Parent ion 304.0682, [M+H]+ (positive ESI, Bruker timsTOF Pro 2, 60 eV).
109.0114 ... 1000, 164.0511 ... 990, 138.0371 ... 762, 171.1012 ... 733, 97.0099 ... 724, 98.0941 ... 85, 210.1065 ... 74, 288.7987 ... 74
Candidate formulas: C7H12F3N5O3S (-1.2 ppm), C12H17NO4S2 (+3.4 ppm), C10H14N3O6P (-3.6 ppm), C11H14ClN3O5 (-4.2 ppm), C10H20ClFNO2PS (-5.2 ppm); 52 CHNOPSFCl formulas within 10 ppm
MolecularFormula: C12H17NO4S2
Title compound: 4-(oxolane-3-sulfonyl)-2-(thiophen-2-yl)morpholine
Write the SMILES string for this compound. O=S(=O)(C1CCOC1)N1CCOC(c2cccs2)C1
